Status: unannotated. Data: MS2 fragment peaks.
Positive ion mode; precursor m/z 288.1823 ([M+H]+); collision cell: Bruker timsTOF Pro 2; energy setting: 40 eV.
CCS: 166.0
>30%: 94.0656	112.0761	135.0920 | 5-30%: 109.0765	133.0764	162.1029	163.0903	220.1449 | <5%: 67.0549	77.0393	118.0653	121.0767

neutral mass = 287.1746
precursor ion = C15H22N5O+
fragments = 220.1449 C12H18N3O+; 162.1029 C9H12N3+; 135.0920 C8H11N2+; 133.0764 C8H9N2+; 112.0761 C6H10NO+; 109.0765 C6H9N2+; 94.0656 C6H8N+; 67.0549 C5H7+
formula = C15H21N5O
rdbe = 8
groups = amide, imidazole, pyrazole
smiles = Cc1nc2c([nH]1)CCC(C(=O)NC(C)Cn1cccn1)C2
